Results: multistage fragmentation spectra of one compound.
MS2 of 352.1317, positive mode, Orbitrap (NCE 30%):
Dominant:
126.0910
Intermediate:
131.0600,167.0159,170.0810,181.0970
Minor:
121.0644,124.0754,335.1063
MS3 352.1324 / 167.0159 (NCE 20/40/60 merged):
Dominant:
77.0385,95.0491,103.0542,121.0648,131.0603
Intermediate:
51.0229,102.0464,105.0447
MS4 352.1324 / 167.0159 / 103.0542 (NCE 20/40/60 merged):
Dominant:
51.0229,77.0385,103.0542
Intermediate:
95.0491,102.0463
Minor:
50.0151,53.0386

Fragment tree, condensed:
C16H22N3O4S+, minus C8H15N3O2 gives C8H7O2S+, minus O2S gives C8H7+
What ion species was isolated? [M+H]+. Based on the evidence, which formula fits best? C16H21N3O4S. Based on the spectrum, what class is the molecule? Benzenesulfonamides. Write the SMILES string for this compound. CCC1=C(C)CN(C(=O)NCCc2ccc(S(N)(=O)=O)cc2)C1=O.
